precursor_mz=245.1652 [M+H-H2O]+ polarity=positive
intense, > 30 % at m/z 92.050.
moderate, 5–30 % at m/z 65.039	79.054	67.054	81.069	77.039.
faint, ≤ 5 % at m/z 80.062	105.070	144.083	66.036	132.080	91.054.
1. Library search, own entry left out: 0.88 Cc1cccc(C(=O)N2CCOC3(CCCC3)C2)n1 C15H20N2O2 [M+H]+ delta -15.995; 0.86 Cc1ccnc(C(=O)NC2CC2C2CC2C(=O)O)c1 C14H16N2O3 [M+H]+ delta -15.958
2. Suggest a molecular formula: C15H22N2O2
3. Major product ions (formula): 92.050 C6H6N+; 81.069 C6H9+; 79.054 C6H7+; 67.054 C5H7+; 65.039 C5H5+
4. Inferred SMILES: Cc1cccc(C(=O)NCC2(O)CCCCCC2)n1
5. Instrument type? Bruker timsTOF Pro 2
6. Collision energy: 60 eV
7. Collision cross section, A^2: 165.3
